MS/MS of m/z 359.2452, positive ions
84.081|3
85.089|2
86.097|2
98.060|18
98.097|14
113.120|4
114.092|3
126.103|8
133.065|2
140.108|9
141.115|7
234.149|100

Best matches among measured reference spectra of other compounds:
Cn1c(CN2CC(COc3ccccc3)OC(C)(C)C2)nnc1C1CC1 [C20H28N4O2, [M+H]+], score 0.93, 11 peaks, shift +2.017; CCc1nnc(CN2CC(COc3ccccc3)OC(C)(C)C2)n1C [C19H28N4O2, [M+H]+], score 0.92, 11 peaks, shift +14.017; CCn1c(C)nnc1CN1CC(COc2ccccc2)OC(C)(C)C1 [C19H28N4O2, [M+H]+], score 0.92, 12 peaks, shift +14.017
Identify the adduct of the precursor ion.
[M+H]+
Which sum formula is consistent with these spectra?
C20H30N4O2
Fragment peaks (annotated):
234.149 C14H20NO2+; 98.097 C6H12N+; 98.060 C5H8NO+
SMILES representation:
CC(C)c1nnc(CN2CC(COc3ccccc3)OC(C)(C)C2)n1C
Instrument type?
Bruker timsTOF Pro 2
Collision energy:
40 eV
CCS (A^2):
190.7
